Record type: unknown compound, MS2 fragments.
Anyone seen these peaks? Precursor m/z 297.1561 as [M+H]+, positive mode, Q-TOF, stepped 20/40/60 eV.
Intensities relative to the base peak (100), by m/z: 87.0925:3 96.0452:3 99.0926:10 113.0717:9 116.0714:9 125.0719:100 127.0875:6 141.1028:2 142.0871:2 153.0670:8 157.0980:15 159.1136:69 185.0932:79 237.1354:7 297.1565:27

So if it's [M+H]+, the molecule itself is 297.1561 - 1.0073 = 296.1488 Da.
20 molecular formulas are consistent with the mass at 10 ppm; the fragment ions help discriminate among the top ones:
C13H20N4O4 +1.2 ppm, 100%
C12H23F2N2O2P +7.8 ppm, 73%
C11H19F3N4O2 +9.5 ppm, 71%
In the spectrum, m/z 185.0932 is attributed to C8H13N2O3+ from C13H20N4O4, which C12H23F2N2O2P cannot reproduce.
Fragments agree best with C13H20N4O4, which has 6 rings plus double bonds and a +1.2 ppm error.
Diagnostic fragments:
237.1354 C11H17N4O2+, loss of C2H4O2
185.0932 C8H13N2O3+, loss of C5H8N2O
159.1136 C7H15N2O2+, loss of C6H6N2O2
157.0980 C7H13N2O2+, loss of C6H8N2O2
153.0670 C7H9N2O2+, loss of C6H12N2O2
125.0719 C6H9N2O+, loss of C7H12N2O3
116.0714 C5H10NO2+, loss of C8H11N3O2
113.0717 C5H9N2O+, loss of C8H12N2O3
99.0926 C5H11N2+, loss of C8H10N2O4
Product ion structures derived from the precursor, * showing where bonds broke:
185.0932 *C(=O)N1CCN(C(=O)COC)CC1
159.1136 *N1CCN(C(=O)COC)CC1
157.0980 *N1CCN(C(=O)COC)CC1
153.0670 *CC(=O)N1CCN(C(*)=O)CC1
This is 4-(2-methoxyacetyl)-N-[(3-methyl-1,2-oxazol-5-yl)methyl]piperazine-1-carboxamide (C13H20N4O4): COCC(=O)N1CCN(C(=O)NCc2cc(C)no2)CC1
